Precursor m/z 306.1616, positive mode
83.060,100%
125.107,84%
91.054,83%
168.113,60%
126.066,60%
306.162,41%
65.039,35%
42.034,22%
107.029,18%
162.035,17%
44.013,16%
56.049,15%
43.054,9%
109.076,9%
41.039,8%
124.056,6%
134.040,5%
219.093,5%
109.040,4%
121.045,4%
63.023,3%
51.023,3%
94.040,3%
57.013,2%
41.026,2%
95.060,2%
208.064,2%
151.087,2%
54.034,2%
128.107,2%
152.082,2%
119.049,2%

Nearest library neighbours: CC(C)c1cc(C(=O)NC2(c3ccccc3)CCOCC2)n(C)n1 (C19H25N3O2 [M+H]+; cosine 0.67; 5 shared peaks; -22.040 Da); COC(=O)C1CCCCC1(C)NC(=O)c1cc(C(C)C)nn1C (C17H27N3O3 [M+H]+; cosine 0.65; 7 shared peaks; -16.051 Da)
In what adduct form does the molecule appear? [M+H]+
Determine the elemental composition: C16H20FN3O2
Formula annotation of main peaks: 168.113 C8H14N3O+; 162.035 C9H5FNO+; 126.066 C5H8N3O+; 125.107 C7H13N2+; 107.029 C7H4F+; 91.054 C7H7+; 83.060 C4H7N2+; 42.034 C2H4N+
Give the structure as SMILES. CC(C)c1cc(C(=O)NC(CO)c2ccc(F)cc2)n(C)n1
Which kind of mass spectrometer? Orbitrap ID-X, MSn scans merged into one pseudo-MS2
Energy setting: merged NCE 20/40/45/60
